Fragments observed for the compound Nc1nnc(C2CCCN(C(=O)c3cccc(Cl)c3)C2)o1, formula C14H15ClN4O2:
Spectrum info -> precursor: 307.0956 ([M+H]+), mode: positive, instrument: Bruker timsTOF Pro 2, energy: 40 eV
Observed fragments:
>30%: 138.9951 [C7H4ClO+], 111.0001 [C6H4Cl+] | 5-30%: 235.0636, 152.0823 [C7H10N3O+]
